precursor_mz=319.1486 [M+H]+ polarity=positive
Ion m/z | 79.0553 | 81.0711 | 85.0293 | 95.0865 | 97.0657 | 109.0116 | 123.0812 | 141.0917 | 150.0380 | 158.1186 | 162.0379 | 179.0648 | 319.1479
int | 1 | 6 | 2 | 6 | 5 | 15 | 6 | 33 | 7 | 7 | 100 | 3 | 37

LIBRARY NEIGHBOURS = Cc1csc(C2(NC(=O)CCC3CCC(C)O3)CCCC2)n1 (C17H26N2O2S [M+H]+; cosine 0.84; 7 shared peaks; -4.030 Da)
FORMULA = C17H22N2O2S
RDBE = 8
SMILES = O=C(CCC1CCCCO1)NCCc1nc2ccccc2s1
NAME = N-[2-(1,3-benzothiazol-2-yl)ethyl]-3-(oxan-2-yl)propanamide
INSTRUMENT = Bruker timsTOF Pro 2
COLLISION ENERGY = 20/40/60 eV combined
CCS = 176.5
